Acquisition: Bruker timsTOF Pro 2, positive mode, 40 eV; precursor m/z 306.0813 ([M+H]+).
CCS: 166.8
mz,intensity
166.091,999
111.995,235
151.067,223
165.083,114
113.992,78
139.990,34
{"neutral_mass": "305.0731", "precursor_ion": "C15H14ClFN3O+", "fragments": "166.091 C9H11FN2+; 165.083 C9H10FN2+; 151.067 C8H8FN2+; 139.990 C6H3ClNO+; 111.995 C5H3ClN+", "formula": "C15H13ClFN3O", "rdbe": "10", "smiles": "CN1CCN(C(=O)c2ccc(Cl)cn2)c2ccc(F)cc21"}
